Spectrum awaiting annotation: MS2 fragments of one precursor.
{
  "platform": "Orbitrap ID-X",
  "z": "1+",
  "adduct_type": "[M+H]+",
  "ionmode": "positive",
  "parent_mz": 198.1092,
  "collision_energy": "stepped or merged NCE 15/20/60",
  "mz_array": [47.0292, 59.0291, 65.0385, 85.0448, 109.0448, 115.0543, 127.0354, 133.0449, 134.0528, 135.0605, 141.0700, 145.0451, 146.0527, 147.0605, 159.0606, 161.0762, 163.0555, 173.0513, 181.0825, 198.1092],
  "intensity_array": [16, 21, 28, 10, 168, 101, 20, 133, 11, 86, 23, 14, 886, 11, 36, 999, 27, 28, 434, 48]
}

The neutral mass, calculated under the [M+H]+ assumption, is 198.1092 - 1.0073 = 197.1019 Da.
With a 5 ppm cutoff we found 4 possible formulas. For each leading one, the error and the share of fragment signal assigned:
C11H13F2N +1.6 ppm, 26%
C6H11N7O -3.0 ppm, 1%
C5H15N3O5 +3.8 ppm, 1%
Checked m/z 109.0448 again - fits C7H6F+ under C11H13F2N, nothing fits under C6H11N7O.
The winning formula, C11H13F2N, shows a +1.6 ppm deviation and RDBE 5.
Formulas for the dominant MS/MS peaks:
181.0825 C11H11F2+, loss of ammonia (H3N)
161.0762 C11H10F+, loss of FH4N
146.0527 C10H7F+, loss of CH7FN
109.0448 C7H6F+, loss of C4H8FN; fluorobenzyl
Interpreted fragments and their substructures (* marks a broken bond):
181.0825 *CC(=CF)CCc1ccc(F)cc1
109.0448 *Cc1ccc(F)cc1
Verdict: Mofegiline, formula C11H13F2N, SMILES NCC(=CF)CCc1ccc(F)cc1.
